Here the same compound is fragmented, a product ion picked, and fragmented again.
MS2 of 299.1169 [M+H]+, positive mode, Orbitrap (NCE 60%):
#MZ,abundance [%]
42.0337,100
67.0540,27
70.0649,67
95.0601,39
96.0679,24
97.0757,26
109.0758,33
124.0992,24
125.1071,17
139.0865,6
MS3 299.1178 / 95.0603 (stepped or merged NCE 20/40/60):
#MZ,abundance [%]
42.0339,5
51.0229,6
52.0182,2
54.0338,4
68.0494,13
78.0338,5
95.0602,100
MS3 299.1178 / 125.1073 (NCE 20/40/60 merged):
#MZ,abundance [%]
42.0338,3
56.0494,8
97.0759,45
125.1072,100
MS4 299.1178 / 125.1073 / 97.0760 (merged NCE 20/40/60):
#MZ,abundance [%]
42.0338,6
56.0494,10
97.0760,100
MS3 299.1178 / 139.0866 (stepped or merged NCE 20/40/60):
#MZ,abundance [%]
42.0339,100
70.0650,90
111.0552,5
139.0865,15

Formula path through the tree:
C12H19N4O3S+, minus C7H12N2O3S gives C5H7N2+
C12H19N4O3S+, minus C5H6N2O3S gives C7H13N2+, minus C2H4 gives C5H9N2+
1. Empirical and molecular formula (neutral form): C12H18N4O3S
2. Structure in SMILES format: C(CNS(=O)(=O)c1c(C)nn(CC)c1C)c1cnoc1
